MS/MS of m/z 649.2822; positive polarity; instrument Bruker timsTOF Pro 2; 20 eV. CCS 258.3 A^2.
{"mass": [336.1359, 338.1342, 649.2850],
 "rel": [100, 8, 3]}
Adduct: [2M+Na]+
Formula: C14H23N3O3S
